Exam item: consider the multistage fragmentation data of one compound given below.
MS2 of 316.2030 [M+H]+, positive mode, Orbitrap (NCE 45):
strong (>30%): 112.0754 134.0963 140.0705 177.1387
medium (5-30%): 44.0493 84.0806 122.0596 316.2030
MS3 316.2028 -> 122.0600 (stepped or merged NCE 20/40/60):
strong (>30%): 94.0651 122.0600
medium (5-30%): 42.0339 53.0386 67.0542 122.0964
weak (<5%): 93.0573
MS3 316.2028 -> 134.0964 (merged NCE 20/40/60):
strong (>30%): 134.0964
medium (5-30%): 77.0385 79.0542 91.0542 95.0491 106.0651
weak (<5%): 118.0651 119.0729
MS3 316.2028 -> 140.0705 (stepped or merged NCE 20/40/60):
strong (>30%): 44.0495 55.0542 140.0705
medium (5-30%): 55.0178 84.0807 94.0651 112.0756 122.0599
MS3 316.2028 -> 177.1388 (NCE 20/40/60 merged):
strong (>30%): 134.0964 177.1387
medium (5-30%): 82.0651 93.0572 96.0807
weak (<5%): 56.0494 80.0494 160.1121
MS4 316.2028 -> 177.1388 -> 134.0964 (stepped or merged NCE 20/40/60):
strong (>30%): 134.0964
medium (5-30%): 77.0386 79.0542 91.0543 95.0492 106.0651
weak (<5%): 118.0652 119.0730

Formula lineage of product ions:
C18H26N3O2+ -(C11H18N2O)-> C7H8NO+
C18H26N3O2+ -(C9H14N2O2)-> C9H12N+
C18H26N3O2+ -(C11H16N2)-> C7H10NO2+
C18H26N3O2+ -(C7H9NO2)-> C11H17N2+ -(C2H5N)-> C9H12N+
1. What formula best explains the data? C18H25N3O2
2. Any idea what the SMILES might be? CN1CCC(C(=O)N2CCC(Cc3cccnc3)CC2)CC1=O
